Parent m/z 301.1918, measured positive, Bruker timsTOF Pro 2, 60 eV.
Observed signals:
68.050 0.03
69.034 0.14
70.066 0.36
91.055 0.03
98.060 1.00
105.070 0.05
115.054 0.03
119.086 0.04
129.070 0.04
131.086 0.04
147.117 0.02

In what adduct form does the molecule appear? [M+H]+. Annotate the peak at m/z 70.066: C4H8N+. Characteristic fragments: 91.055 = benzyl/tropylium; 70.066 = pyrrolinium (proline/pyrrolidine immonium). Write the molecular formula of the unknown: C18H24N2O2. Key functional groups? amide, lactam, benzene ring. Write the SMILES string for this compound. C1(=O)CCCN1CC(=O)N1CCc2c(cccc2C(C)C)C1. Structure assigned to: 1-{2-oxo-2-[5-(propan-2-yl)-1,2,3,4-tetrahydroisoquinolin-2-yl]ethyl}pyrrolidin-2-one.
